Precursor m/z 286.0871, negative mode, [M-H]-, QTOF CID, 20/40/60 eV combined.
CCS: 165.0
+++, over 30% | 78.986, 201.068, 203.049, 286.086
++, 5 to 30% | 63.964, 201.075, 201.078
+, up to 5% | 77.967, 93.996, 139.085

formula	C11H17N3O4S
smiles	Cc1cc(C(=O)NC2CCCN(S(C)(=O)=O)C2)on1
